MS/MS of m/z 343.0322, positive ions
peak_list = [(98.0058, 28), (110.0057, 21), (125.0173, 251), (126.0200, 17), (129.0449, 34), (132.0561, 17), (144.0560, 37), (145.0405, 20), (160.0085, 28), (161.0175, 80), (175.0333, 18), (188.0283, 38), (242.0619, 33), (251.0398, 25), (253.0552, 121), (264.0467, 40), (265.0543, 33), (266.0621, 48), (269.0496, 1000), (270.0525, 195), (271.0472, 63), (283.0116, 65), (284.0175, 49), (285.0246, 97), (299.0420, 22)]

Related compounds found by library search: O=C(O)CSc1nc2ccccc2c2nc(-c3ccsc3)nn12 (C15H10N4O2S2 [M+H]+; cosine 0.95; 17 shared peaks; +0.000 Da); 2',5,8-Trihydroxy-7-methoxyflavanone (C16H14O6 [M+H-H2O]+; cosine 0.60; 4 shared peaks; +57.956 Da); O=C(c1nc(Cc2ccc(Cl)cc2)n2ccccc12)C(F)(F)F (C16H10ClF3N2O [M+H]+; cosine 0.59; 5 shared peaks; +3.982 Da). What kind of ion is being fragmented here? [M+H]+. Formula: C15H10N4O2S2. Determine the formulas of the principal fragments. 285.0246 C13H9N4S2+; 283.0116 C13H7N4S2+; 253.0552 C13H9N4S+. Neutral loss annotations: C2H4O2 (acetic acid) to 283.0116. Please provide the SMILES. O=C(O)CSc1nc2ccccc2c2nc(-c3cccs3)nn12. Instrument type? Bruker timsTOF Pro 2. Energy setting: 40 eV. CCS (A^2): 176.8.
